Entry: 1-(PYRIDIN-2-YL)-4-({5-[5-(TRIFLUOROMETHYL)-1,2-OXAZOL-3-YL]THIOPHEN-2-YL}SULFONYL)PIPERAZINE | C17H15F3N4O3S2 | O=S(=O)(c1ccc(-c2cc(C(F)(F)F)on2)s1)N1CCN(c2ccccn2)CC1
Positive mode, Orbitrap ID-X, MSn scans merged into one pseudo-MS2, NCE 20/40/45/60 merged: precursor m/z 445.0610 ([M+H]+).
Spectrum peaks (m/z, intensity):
(51.023, 36),(78.034, 42),(94.052, 3),(95.060, 100),(96.044, 43),(107.060, 10),(108.068, 3),(119.060, 3),(121.076, 7),(133.076, 2),(162.103, 2),(445.061, 42).
